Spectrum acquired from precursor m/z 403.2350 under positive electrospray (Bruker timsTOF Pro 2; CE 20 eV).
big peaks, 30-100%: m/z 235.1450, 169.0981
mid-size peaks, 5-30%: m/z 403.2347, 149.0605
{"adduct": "[M+H]+", "candidate_formulas": "C21H30N4O4 (+2.5 ppm), C15H32F2N4O6 (-3.2 ppm), C17H34F3N2O3P (+4.5 ppm), C18H34N4O4S (-5.9 ppm); 71 CHNOPSFCl formulas within 10 ppm", "formula": "C21H30N4O4", "precursor_ion": "C21H31N4O4+", "smiles": "CCN1CCCC(NC(=O)N2CCN(C(=O)c3ccc(C)c(OC)c3)CC2)C1=O"}
